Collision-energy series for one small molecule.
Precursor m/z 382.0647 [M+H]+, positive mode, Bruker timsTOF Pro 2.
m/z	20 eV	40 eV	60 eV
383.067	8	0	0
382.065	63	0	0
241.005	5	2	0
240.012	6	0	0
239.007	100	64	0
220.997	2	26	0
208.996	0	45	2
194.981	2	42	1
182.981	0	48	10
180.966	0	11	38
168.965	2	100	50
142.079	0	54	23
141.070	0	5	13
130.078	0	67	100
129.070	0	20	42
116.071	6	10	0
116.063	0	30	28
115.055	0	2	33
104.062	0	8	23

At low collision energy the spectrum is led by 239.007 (C11H12BrO+); at high energy, 130.078 (C10H10+) takes over.
Best-fit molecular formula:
C17H20BrNO4
Give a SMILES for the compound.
O=C(O)C1CCN(C(=O)C2(c3cccc(Br)c3)CCOCC2)C1
What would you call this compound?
1-[4-(3-bromophenyl)oxane-4-carbonyl]pyrrolidine-3-carboxylic acid
